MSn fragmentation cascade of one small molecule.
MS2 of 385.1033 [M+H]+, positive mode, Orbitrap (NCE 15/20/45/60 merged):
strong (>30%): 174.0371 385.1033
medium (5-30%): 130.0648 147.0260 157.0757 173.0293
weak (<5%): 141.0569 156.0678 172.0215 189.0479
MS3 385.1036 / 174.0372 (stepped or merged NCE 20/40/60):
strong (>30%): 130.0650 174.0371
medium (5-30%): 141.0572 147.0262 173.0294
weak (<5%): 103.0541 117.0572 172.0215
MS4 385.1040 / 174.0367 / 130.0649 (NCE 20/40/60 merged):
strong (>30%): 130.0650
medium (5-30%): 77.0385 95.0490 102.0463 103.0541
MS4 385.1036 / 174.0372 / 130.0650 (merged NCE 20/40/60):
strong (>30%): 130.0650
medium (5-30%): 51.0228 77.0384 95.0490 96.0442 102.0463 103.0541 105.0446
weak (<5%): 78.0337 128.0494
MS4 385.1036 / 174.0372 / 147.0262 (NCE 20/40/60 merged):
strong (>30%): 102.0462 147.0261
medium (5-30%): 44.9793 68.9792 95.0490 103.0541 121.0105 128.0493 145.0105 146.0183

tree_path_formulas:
C20H21N2O2S2+, minus C10H13NO2S gives C10H8NS+, minus CS gives C9H8N+
C20H21N2O2S2+, minus C10H13NO2S gives C10H8NS+, minus CS gives C9H8N+
C20H21N2O2S2+, minus C10H13NO2S gives C10H8NS+, minus CHN gives C9H7S+
Formula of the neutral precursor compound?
C20H20N2O2S2
Structure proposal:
O=S(=O)(NCc1cccnc1-c1cccs1)c1ccc2c(c1)CCCC2
